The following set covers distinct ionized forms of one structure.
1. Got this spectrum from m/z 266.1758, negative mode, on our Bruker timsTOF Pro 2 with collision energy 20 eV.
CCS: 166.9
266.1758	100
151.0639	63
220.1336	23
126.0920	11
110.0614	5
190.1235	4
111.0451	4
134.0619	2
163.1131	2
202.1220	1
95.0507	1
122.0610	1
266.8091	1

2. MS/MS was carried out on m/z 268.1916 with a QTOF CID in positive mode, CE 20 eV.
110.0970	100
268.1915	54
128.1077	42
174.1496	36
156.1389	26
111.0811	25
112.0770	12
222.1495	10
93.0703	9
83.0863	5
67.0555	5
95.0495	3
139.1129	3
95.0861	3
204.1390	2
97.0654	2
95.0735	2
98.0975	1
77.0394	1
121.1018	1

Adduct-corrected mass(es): 267.1831 from 266.1758 as [M-H]-, 267.1843 from 268.1916 as [M+H]+.
Question: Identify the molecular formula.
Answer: C15H25NO3
Question: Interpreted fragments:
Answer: from the [M-H]- precursor, 220.1336 C13H18NO2-; 190.1235 C12H16NO-; 151.0639 C8H9NO2-; 126.0920 C7H12NO-; 110.0614 C6H8NO-
Question: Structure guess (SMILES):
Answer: CCOC1CC(CO)(NC(=O)C2CC=CC2)C1(C)C
